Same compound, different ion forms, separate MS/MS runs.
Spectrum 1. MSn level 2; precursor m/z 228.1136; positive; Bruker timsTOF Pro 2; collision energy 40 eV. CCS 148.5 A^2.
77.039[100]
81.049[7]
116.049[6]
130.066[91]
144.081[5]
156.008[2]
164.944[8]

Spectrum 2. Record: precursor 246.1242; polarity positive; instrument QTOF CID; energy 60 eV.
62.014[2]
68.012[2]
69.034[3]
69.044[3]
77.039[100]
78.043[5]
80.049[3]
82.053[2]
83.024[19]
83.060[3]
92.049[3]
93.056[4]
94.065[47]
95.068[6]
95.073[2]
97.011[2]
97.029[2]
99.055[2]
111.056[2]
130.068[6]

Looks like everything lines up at 245.1169 from 228.1136 as [M+H-H2O]+; 245.1169 from 246.1242 as [M+H]+ neutral.
Question: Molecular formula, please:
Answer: C13H15N3O2
Question: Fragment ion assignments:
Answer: from the [M+H]+ precursor, 94.065 C6H8N+; 93.056 C6H7N+; 83.024 C3H3N2O+; 77.039 C6H5+; 69.034 C4H5O+
Question: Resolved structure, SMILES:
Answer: Cc1noc(CCCC(=O)Nc2ccccc2)n1
